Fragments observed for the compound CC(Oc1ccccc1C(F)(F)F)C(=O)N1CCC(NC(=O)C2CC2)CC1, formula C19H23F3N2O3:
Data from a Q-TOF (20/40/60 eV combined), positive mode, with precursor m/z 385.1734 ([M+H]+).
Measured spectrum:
strong (>30%): 337.172 [C18H23F2N2O2+] 365.167 [C19H23F2N2O3+] 385.173 [C19H24F3N2O3+]
medium (5-30%): 82.066 [C5H8N+] 84.081 [C5H10N+] 124.076 138.092 143.031 152.108 155.119 [C8H15N2O+] 189.053 [C9H8F3O+] 195.150 317.148 [C15H20F3N2O2+]
weak (<5%): 149.041 223.144 [C12H19N2O2+] 229.134 [C14H17N2O+] 257.129 [C15H17N2O2+] 258.113 [C15H16NO3+] 297.160 [C18H21N2O2+] 345.162 [C19H22FN2O3+]
Collision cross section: 185.2
